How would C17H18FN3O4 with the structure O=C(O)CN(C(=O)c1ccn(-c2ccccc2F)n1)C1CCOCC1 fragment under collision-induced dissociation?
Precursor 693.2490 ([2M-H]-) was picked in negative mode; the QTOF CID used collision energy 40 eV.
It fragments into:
m/z | Abundance
141.0455 | 2
161.0519 | 19
218.0733 | 6
254.1096 | 2
346.1210 | 100
CCS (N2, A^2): 250.4
